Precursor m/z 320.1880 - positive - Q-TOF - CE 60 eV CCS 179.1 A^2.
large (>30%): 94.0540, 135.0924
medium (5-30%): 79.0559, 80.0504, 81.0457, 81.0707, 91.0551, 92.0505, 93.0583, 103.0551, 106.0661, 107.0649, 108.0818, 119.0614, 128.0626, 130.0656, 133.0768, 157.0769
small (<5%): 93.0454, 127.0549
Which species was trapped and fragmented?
[M+H]+
Which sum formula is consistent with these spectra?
C19H21N5
Identity:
1-[4-({1-cyclopropyl-1H,4H,5H,6H,7H-imidazo[4,5-c]pyridin-5-yl}methyl)phenyl]-1H-pyrazole
Deduced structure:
c1cnn(-c2ccc(CN3CCc4c(ncn4C4CC4)C3)cc2)c1
